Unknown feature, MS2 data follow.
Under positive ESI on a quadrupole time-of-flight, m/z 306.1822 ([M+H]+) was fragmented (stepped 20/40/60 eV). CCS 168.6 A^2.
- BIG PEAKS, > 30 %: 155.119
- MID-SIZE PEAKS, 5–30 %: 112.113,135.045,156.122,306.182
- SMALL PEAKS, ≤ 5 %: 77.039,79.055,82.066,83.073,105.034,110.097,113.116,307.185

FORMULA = C16H23N3O3
SMILES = CN1CCC(CNC(=O)NCc2cccc3c2OCO3)CC1
